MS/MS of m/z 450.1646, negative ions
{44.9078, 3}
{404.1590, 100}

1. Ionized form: [M+HCOO]-
2. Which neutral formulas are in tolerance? C21H22F3N3O2 (0.0 ppm), C13H26F3N5O4S (+1.6 ppm), C15H33ClNO7P (-4.7 ppm); 59 CHNOPSFCl formulas within 5 ppm
3. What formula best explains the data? C21H22F3N3O2
4. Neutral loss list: CH2O2 (formic acid from the adduct) to 404.1590
5. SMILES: O=C(CNC(=O)c1cccc(C(F)(F)F)c1)NC1CCN(Cc2ccccc2)C1
6. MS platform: Orbitrap ID-X
7. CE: 15% (normalized)
